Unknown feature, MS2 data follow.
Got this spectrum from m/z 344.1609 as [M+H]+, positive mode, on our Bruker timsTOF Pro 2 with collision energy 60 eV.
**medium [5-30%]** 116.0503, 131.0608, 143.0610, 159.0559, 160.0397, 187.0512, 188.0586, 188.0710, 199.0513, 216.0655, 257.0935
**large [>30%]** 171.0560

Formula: C18H21N3O4
Smiles: Cn1cc(C(=O)N2CCOCC2)c(-c2ccc3c(c2)OCCCO3)n1
